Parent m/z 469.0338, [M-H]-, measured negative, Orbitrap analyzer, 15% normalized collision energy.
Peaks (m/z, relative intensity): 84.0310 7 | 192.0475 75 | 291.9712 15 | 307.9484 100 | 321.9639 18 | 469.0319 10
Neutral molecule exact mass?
470.0412
Looking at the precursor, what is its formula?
C21H18BrN4O2S-
Major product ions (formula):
307.9484 C11H7BrN3OS-
Looking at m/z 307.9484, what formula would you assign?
C11H7BrN3OS-
Loss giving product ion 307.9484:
C10H11NO
Formula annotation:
C21H19BrN4O2S
DBE:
14
Groups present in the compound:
amide, thioether, benzene ring, furan, aryl bromide
Translate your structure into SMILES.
CC(NC(=O)CSc1nnc(-c2cc3cc(Br)ccc3o2)n1C)c1ccccc1
